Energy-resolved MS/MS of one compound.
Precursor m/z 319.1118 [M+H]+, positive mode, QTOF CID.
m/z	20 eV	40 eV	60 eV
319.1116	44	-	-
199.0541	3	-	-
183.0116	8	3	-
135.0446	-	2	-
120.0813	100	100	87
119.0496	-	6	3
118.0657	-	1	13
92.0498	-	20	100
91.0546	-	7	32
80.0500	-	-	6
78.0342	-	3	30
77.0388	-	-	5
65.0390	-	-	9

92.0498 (C6H6N+) becomes the base peak at high energy, while 120.0813 (C8H10N+) holds that role at low energy.
Q: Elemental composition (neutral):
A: C16H18N2O3S
Q: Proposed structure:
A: O=S(=O)(NC(CC)c1ccccn1)c1cccc2c1OCC2
